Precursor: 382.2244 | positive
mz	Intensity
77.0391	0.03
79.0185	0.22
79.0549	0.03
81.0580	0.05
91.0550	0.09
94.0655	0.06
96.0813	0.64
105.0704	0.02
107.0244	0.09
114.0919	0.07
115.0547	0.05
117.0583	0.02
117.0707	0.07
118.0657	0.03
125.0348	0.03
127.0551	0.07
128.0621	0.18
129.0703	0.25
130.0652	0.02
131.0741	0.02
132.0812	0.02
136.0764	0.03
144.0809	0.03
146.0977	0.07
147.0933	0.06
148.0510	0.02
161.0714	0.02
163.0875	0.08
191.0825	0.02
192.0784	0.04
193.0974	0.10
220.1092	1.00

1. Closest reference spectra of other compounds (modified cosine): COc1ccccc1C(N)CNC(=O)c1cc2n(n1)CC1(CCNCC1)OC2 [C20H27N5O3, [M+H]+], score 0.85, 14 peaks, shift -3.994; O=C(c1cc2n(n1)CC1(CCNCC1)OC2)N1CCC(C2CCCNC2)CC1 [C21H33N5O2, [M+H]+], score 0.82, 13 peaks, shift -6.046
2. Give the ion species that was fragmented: [M+H]+
3. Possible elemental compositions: C21H27N5O2 (+1.7 ppm), C21H35NOS2 (+2.9 ppm), C18H33F2NO3S (+5.8 ppm), C14H32FN7S2 (+7.0 ppm); 35 CHNOPSFCl formulas within 10 ppm
4. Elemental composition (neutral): C21H27N5O2
5. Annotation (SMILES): NC1CN(C(=O)c2cc3n(n2)CC2(CCNCC2)OC3)CC1c1ccccc1
6. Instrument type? Bruker timsTOF Pro 2
7. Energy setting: 60 eV
8. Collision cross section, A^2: 198.1
